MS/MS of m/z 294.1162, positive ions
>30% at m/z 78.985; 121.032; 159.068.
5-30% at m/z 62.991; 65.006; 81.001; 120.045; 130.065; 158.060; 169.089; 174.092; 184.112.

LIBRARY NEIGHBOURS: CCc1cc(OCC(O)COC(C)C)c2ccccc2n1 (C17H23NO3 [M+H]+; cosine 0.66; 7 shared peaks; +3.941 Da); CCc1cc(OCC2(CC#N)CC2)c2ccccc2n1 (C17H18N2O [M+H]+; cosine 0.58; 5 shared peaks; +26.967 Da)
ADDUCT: [M+H]+
FORMULA: C15H19NO3S
FRAGMENTS: 184.112 C13H14N+, 174.092 C11H12NO+, 159.068 C10H9NO+, 158.060 C10H8NO+, 130.065 C9H8N+, 121.032 C4H9O2S+, 78.985 CH3O2S+, 62.991 CH3OS+
SMILES: CCc1cc(OCCCS(C)(=O)=O)c2ccccc2n1
INSTRUMENT: Bruker timsTOF Pro 2
COLLISION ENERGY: 60 eV
CCS: 165.5
